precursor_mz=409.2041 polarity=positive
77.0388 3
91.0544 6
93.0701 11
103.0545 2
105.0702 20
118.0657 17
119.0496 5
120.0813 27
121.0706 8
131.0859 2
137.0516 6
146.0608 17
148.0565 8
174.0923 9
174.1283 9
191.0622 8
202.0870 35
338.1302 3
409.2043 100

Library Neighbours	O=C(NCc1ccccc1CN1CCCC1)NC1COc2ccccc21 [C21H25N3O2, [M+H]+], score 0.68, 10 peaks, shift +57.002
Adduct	[M+H]+
Formula	C23H25FN4O2
Diagnostic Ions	91.0544 = benzyl/tropylium, 77.0388 = phenyl
Rdbe	13
Smiles	O=C(CCc1nc(-c2ccc(F)cc2)no1)NCc1ccccc1CN1CCCC1
Name	3-[3-(4-fluorophenyl)-1,2,4-oxadiazol-5-yl]-N-({2-[(pyrrolidin-1-yl)methyl]phenyl}methyl)propanamide
Instrument	Bruker timsTOF Pro 2
Collision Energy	20/40/60 eV combined
Ccs	188.2
